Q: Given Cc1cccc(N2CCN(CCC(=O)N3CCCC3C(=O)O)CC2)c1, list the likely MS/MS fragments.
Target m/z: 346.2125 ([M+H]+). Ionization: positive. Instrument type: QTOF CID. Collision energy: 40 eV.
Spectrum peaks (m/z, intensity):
tall [over 30%]:
189.1390,146.0968
medium [5 to 30%]:
174.1155,70.0657,118.0656
short [up to 5%]:
91.0546
